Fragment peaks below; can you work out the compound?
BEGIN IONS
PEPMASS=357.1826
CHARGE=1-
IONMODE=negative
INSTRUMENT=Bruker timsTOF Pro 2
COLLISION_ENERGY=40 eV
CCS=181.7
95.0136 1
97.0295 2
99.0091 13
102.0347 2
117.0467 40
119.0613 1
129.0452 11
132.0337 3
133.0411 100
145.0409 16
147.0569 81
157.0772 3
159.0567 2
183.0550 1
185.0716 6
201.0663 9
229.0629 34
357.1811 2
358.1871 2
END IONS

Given [M-H]-, one obtains M = 357.1826 + 1.0073 = 358.1899 Da.
Note: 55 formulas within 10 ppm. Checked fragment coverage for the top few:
C13H26N8O2S -0.2 ppm, 95%
C20H26N2O4 +1.7 ppm, 99%
C18H28F2N2OS +2.3 ppm, 93%
C16H30F3O3P +3.9 ppm, 94%
C18H23FN6O -5.2 ppm, 95%
Note: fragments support C20H26N2O4 best. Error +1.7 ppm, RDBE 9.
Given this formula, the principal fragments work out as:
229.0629 C12H9N2O3-, loss of C8H16O
147.0569 C8H7N2O-, loss of C12H18O3
145.0409 C8H5N2O-, loss of C12H20O3
133.0411 C7H5N2O-, loss of C13H20O3
129.0452 C8H5N2-, loss of C12H20O4
117.0467 C7H5N2-, loss of C13H20O4
99.0091 C4H3O3-, loss of C16H22N2O
Assign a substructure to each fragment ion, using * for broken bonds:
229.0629 *C(=O)CCC(=O)N1CC(=O)Nc2ccccc21
147.0569 *N1CC(=O)Nc2ccccc21
145.0409 *N1CC(=O)Nc2ccccc21
99.0091 *OC(=O)CCC(*)=O
Hence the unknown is O=C1CN(C(=O)CCC(=O)OC2CCCCCCC2)c2ccccc2N1, corresponding to C20H26N2O4.
